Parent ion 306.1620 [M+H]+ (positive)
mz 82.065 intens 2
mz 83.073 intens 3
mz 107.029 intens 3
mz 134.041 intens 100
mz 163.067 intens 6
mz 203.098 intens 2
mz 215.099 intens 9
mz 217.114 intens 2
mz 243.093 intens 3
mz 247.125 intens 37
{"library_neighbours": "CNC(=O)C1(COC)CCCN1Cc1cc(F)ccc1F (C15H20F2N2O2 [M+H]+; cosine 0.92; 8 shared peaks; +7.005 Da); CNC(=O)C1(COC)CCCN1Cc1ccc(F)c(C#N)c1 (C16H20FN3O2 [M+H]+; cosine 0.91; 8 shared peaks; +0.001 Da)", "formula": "C16H20FN3O2", "rdbe": "8", "smiles": "CNC(=O)C1(COC)CCCN1Cc1cccc(C#N)c1F", "name": "1-[(3-cyano-2-fluorophenyl)methyl]-2-(methoxymethyl)-N-methylpyrrolidine-2-carboxamide", "instrument": "Bruker timsTOF Pro 2", "collision_energy": "40 eV", "ccs": "172.2"}
